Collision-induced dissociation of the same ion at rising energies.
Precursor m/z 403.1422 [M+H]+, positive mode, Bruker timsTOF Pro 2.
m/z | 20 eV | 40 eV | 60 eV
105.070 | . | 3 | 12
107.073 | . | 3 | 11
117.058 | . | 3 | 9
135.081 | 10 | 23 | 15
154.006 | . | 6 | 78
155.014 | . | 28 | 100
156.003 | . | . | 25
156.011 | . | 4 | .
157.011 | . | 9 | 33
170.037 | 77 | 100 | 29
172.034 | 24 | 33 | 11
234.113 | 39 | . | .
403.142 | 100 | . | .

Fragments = 234.113 C13H16NO3+; 170.037 C8H9ClNO+; 154.006 C7H5ClNO+; 135.081 C9H11O+; 107.073 C7H9N+; 105.070 C8H9+
Formula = C21H23ClN2O4
Smiles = COc1ccc(CCNC(=O)C2CC(=O)N(c3cc(Cl)ccc3OC)C2)cc1
